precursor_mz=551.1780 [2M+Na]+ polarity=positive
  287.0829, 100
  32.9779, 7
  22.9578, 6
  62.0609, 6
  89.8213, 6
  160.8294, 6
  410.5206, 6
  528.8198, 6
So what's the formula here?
C13H16N2O2S
Which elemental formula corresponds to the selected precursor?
C26H32N4NaO4S2+
Substructures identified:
amide; furan; thiazole
Q: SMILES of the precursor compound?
c1oc(C)c(C(=O)NC(C)(C)c2nccs2)c1C
Instrument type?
Bruker timsTOF Pro 2
Energy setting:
40 eV
CCS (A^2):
222.6
